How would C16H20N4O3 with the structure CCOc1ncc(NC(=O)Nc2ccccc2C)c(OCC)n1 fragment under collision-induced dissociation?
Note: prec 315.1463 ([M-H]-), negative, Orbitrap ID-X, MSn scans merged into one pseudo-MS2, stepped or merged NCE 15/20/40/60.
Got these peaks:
s, over 30%: 126.0308 154.0619 [C6H8N3O2-] 124.0151 153.0542 [C6H7N3O2-] 41.9984 [CNO-] 182.0925 [C8H12N3O2-] 269.1041 [C14H13N4O2-] | m, 5 to 30%: 106.0659 [C7H8N-] 107.0126 240.0651 81.0094 82.0172 239.0573 [C12H7N4O2-] | w, up to 5%: 125.0230 315.1452 [C16H19N4O3-] 241.0730 [C12H9N4O2-]
